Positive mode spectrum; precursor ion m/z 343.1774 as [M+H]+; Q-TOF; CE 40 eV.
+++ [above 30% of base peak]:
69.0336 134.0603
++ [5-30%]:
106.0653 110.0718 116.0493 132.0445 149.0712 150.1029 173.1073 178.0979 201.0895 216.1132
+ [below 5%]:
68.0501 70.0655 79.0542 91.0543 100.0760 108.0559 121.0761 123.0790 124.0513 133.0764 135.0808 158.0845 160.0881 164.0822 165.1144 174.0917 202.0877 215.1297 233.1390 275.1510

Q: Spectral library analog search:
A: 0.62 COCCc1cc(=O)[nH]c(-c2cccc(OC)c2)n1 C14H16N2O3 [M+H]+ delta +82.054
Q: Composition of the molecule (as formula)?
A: C18H22N4O3
Q: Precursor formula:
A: C18H23N4O3+
Q: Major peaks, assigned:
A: 216.1132 C12H14N3O+, 134.0603 C8H8NO+, 132.0445 C8H6NO+, 110.0718 C5H8N3+, 69.0336 C4H5O+
Q: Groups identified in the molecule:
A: amide; benzene ring
Q: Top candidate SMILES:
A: C1CC1C(=O)N(C)c1ccccc1-c1nc(C(C)(C)NC(C)=O)no1
